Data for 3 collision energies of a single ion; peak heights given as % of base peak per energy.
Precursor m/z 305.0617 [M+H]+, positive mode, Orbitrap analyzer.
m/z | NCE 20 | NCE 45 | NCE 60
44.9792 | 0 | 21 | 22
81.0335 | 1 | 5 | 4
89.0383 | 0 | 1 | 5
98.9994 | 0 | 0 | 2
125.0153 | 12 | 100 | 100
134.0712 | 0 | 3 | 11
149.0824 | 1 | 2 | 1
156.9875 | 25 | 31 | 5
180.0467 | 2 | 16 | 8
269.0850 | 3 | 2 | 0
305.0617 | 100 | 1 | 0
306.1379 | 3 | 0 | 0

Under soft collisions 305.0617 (C14H14ClN4S+) leads; under hard collisions 125.0153 (C7H6Cl+) leads.
Q: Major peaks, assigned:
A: 180.0467 C7H8N4S+, 156.9875 C7H6ClS+, 125.0153 C7H6Cl+, 44.9792 CHS+
Q: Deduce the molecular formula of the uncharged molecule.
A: C14H13ClN4S
Q: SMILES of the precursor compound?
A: Cc1cc(C)n2c(SCc3ccccc3Cl)nnc2n1
